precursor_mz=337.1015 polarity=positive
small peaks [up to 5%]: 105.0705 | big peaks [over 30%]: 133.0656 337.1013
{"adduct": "[M+H]+", "candidate_formulas": "C10H18FN6O2PS (+2.6 ppm), C9H23ClFN4O2PS (-2.9 ppm), C19H16N2O2S (+2.9 ppm), C11H21ClN6S2 (-4.6 ppm), C10H22ClFN2O5S (+6.0 ppm); 92 CHNOPSFCl formulas within 10 ppm", "formula": "C19H16N2O2S", "name": "N-(4-phenyl-1,3-thiazol-2-yl)-3,4-dihydro-1H-2-benzopyran-1-carboxamide", "smiles": "O=C(Nc1nc(-c2ccccc2)cs1)C1OCCc2ccccc21", "instrument": "Bruker timsTOF Pro 2", "collision_energy": "20 eV", "ccs": "182.0"}
